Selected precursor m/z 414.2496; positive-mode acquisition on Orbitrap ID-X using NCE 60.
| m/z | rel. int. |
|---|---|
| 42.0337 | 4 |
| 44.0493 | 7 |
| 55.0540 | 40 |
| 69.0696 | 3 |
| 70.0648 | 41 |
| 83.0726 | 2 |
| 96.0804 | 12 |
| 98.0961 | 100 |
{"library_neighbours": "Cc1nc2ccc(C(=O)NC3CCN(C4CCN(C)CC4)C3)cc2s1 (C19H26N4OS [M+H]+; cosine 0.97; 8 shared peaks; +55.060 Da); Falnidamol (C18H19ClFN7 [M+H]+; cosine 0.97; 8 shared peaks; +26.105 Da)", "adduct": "[M+H]+", "candidate_formulas": "C22H31N5O3 (-0.9 ppm), C17H32ClN9O (+1.2 ppm), C19H38ClF2N3S (-4.8 ppm); 27 CHNOPSFCl formulas within 5 ppm", "formula": "C22H31N5O3", "fragments": "98.0961 C6H12N+, 70.0648 C4H8N+, 55.0540 C4H7+", "diagnostic_ions": "70.0648 = pyrrolinium (proline/pyrrolidine immonium)", "smiles": "CCn1c(=O)[nH]c2cc(C(=O)N(C)C3CCN(C4CCN(C)CC4)C3)ccc2c1=O"}
